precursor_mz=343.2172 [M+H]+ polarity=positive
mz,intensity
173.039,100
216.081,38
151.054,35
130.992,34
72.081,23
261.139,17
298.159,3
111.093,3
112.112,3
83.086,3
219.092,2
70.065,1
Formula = C16H30N4O2S
Fragments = 261.139 C10H21N4O2S+; 130.992 C3H3N2O2S+; 72.081 C4H10N+
Smiles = c1c(S(=O)(=O)N(CCN(C)C)C2CCCCC2)cnn1C(C)C
Instrument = Bruker timsTOF Pro 2
Collision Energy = 40 eV
Ccs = 183.2
